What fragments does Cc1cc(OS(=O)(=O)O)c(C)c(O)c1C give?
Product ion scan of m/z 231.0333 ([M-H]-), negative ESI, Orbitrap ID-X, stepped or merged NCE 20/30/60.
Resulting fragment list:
(231.032 100) "C9H11O5S-"|(151.076 89) "C9H11O2-"|(79.957 32) "O3S-"|(55.019 10)|(80.965 7) "HO3S-"|
(167.071 3)|(149.061 2) "C9H9O2-"|(136.053 2) "C8H8O2-"
